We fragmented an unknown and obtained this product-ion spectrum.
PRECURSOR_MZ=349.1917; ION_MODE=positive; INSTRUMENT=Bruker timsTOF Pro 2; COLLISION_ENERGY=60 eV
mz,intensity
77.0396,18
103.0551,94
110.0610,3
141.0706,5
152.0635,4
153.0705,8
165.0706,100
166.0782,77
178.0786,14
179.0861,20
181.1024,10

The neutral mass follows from [M+H]+ as 349.1917 - 1.0073 = 348.1844 Da.
Taking C22H24N2O2 from the 41 candidates at 10 ppm (+1.9 ppm error, RDBE 12).
MS2 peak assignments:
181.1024 C14H13+, loss of C8H12N2O2
179.0861 C14H11+, loss of C8H14N2O2
178.0786 C14H10+, loss of C8H15N2O2
166.0782 C13H10+, loss of C9H15N2O2
165.0706 C13H9+, loss of C9H16N2O2
103.0551 C8H7+, loss of C14H18N2O2
77.0396 C6H5+, loss of C16H20N2O2; phenyl
Portions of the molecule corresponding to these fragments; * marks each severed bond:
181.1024 *C(C)(c1ccccc1)c1ccccc1
179.0861 *C(C)(c1ccccc1)c1ccccc1
166.0782 *C(*)(c1ccccc1)c1ccccc1
165.0706 *C(*)(c1ccccc1)c1ccccc1
Confirmed: Cc1noc(C)c1CCC(=O)NC(C)(c1ccccc1)c1ccccc1 (C22H24N2O2).
